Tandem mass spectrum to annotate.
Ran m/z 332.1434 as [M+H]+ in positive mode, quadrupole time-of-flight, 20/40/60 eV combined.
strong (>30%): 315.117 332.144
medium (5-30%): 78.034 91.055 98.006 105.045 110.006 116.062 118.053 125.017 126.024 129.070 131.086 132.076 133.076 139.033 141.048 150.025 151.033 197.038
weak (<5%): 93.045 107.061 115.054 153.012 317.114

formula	C17H21N3O2S
smiles	Cc1ccccc1C1CCN(c2ncccc2S(N)(=O)=O)CC1
name	2-[4-(2-methylphenyl)piperidin-1-yl]pyridine-3-sulfonamide
